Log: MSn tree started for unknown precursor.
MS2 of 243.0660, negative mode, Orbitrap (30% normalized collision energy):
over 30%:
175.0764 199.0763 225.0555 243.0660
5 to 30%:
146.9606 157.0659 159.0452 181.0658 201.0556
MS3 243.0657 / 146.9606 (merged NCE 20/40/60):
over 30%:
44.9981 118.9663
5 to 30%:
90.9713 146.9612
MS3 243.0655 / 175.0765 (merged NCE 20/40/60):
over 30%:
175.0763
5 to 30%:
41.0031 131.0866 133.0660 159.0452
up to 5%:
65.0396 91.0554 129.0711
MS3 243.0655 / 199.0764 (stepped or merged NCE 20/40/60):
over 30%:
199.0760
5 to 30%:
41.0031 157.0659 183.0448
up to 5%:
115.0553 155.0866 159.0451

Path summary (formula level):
C14H11O4-, minus CO2 gives C13H11O2-
1. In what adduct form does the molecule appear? [M-H]-
2. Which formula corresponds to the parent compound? C14H12O4
3. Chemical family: Phenylpropanoids and polyketides / Stilbenes
4. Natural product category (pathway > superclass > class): Shikimates and Phenylpropanoids > Stilbenoids > Monomeric stilbenes
5. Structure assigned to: Oxyresveratrol
6. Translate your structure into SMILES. Oc1cc(O)cc(C=Cc2ccc(O)cc2O)c1
7. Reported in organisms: Veratrum grandiflorum, Morus alba, among others
